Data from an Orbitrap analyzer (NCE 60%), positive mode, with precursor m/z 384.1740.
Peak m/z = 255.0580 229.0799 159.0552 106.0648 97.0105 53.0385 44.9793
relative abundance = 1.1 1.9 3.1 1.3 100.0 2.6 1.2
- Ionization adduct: [M+H]+
- Candidate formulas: C21H25N3O2S (-0.1 ppm), C12H27FN7O2PS (-0.4 ppm), C12H25F4N3O6 (-3.2 ppm), C18H23F6NO (-4.3 ppm), C15H27ClF5NO2 (+4.4 ppm); 42 CHNOPSFCl formulas within 5 ppm
- Molecular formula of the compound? C21H25N3O2S
- Which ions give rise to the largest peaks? 159.0552 C9H7N2O+, 97.0105 C5H5S+
- To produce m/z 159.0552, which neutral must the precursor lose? C12H19NOS
- Annotation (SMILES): C1(C(C)NC(=O)c2ccc3c(c2)nc(C)n3Cc2ccsc2)CCCCO1
